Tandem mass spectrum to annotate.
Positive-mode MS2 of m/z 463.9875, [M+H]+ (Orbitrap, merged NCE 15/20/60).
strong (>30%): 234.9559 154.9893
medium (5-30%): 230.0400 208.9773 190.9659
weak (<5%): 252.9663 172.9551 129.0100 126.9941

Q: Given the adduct [M+H]+, what is the neutral mass? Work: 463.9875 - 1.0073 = 462.9802 Da.
5 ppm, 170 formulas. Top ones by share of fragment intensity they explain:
C12H11Cl2N9O3S2 -0.2 ppm, 100%
C15H6FN7O6S2 -0.6 ppm, 100%
C15H9ClF6NO5P -1.9 ppm, 100%
Spectrum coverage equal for C15H9ClF6NO5P and C12H11Cl2N9O3S2. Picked C15H9ClF6NO5P, -1.9 ppm, RDBE 9.
Candidate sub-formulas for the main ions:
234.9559 C7H5ClO5P+, loss of C8H5F6N
230.0400 C8H6F6N+, loss of C7H4ClO5P
190.9659 C6H5ClO3P+, loss of C9H5F6NO2
154.9893 C6H4O3P+, loss of C9H6ClF6NO2
126.9941 C5H4O2P+, loss of C10H6ClF6NO3
Pieces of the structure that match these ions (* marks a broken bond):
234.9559 *C(=O)c1cc(Cl)ccc1OP(=O)(O)O
230.0400 *Nc1cc(C(F)(F)F)cc(C(F)(F)F)c1
Structure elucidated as C(F)(F)(F)c1cc(NC(=O)c2cc(Cl)ccc2OP(=O)(O)O)cc(C(F)(F)F)c1; its formula is C15H9ClF6NO5P.
